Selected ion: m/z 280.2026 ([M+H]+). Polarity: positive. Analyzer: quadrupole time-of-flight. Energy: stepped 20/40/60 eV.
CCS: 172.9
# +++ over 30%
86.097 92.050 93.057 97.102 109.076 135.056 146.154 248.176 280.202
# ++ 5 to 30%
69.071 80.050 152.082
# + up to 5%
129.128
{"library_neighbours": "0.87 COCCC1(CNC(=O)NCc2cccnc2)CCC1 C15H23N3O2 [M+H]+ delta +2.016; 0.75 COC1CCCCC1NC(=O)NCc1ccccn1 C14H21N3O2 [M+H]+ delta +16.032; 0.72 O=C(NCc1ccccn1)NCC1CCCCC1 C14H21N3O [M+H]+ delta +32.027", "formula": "C15H25N3O2", "groups": "methoxy, urea, pyridine", "smiles": "COCCC(NC(=O)NCc1cccnc1)C(C)(C)C"}
